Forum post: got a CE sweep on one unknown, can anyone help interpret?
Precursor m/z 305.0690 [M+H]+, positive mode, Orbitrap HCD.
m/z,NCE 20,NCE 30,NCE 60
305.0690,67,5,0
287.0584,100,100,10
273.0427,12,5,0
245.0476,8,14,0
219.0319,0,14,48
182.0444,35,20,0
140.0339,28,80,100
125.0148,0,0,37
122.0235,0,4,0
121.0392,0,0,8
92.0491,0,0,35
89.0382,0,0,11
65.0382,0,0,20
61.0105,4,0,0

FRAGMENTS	287.0584 C15H12ClN2O2+, 273.0427 C14H10ClN2O2+, 245.0476 C13H10ClN2O+, 125.0148 C7H6Cl+, 92.0491 C6H6N+, 89.0382 C7H5+
FORMULA	C15H13ClN2O3
SMILES	c1cc(C)c(Cl)cc1NC(=O)c1cccc(C(=O)OC)n1
NAME	methyl 6-[(3-chloro-4-methylphenyl)carbamoyl]pyridine-2-carboxylate
